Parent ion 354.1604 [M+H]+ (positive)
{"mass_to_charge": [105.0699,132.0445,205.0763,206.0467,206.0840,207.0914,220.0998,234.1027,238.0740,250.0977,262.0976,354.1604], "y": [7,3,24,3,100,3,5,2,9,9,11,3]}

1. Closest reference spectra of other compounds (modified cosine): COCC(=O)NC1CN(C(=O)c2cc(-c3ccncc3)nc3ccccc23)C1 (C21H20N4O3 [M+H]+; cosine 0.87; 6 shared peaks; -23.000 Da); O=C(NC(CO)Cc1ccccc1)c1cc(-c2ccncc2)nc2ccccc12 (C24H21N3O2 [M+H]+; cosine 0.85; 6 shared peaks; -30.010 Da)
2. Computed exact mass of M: 353.1528
3. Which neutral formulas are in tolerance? C23H19N3O (+0.9 ppm), C14H25ClFN3O4 (+3.9 ppm), C13H20FN9S (-4.3 ppm); 28 CHNOPSFCl formulas within 5 ppm
4. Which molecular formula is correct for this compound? C23H19N3O
5. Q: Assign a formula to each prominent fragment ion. 262.0976 C16H12N3O+, 250.0977 C15H12N3O+, 206.0840 C14H10N2+, 205.0763 C14H9N2+, 105.0699 C8H9+
6. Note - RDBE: 16
7. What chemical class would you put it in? Quinolines and derivatives / Quinoline carboxamides
8. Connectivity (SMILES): O=C(NCCc1ccccc1)c1cc(-c2cccnc2)nc2ccccc12
9. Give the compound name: N-(2-phenylethyl)-2-(pyridin-3-yl)quinoline-4-carboxamide
10. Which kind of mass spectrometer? Orbitrap ID-X
11. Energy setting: NCE 60%
